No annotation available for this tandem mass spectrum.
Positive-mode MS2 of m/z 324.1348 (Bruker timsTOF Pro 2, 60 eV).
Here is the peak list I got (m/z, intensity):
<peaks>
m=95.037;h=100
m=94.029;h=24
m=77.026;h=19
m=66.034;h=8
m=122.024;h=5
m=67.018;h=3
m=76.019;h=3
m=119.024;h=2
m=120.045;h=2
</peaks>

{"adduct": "[M+H]+", "formula": "C18H17N3O3", "smiles": "COc1ccccc1-c1noc(-c2ccnc(OC3CCC3)c2)n1"}
